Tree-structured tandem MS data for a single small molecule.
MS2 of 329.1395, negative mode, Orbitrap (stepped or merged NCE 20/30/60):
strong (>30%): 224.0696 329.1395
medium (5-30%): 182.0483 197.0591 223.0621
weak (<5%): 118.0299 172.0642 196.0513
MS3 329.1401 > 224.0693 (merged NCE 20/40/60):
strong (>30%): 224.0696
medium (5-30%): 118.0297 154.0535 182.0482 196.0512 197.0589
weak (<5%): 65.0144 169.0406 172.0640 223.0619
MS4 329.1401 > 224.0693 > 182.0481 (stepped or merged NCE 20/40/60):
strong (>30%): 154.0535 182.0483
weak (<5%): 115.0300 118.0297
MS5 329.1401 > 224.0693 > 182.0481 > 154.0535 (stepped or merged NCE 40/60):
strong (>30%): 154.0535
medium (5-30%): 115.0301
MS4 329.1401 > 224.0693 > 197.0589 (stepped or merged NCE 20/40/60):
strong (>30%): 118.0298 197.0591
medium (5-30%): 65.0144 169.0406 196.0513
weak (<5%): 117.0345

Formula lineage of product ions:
C20H17N4O- -(C8H9)-> C12H8N4O- -(CH2N2)-> C11H6N2O- -(CO)-> C10H6N2-
C20H17N4O- -(C8H9)-> C12H8N4O- -(CHN)-> C11H7N3O-
Question: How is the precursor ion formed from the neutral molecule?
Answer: [M-H]-
Question: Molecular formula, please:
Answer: C20H18N4O
Question: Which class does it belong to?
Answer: Substituted pyrroles
Question: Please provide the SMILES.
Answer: CC(Nc1ncnc2[nH]c(-c3ccc(O)cc3)cc12)c1ccccc1
